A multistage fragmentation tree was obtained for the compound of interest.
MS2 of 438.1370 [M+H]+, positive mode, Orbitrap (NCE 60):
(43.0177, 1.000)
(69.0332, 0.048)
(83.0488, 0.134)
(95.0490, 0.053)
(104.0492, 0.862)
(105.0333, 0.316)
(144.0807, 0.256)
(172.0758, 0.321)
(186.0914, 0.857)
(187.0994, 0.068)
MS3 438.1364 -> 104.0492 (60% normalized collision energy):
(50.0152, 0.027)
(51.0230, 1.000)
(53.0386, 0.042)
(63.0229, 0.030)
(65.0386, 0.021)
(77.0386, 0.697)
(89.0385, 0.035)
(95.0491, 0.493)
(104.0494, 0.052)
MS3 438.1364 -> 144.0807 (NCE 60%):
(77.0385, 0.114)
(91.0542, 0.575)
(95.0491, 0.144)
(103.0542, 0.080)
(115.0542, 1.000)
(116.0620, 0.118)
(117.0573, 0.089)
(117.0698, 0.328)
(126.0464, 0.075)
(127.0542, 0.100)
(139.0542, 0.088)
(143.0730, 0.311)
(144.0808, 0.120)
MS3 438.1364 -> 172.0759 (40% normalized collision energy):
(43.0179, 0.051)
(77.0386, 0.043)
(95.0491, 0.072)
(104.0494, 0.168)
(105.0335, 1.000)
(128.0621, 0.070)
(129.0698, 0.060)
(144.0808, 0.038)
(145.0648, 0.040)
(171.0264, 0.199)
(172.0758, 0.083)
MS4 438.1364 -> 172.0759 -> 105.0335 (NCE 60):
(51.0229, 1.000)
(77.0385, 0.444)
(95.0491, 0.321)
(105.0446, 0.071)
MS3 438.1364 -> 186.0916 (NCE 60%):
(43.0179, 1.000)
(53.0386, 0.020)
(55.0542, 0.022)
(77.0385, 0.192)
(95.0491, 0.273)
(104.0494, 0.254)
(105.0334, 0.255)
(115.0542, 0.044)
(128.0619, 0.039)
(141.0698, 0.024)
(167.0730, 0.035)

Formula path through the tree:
C24H24NO5S+ -(C14H14O5S)-> C10H10N+
C24H24NO5S+ -(C13H14O4S)-> C11H10NO+
C24H24NO5S+ -(C12H12O4S)-> C12H12NO+
FORMULA	C24H23NO5S
NAME	Aleglitazar
SMILES	COC(Cc1ccc(OCCc2nc(-c3ccccc3)oc2C)c2ccsc12)C(=O)O
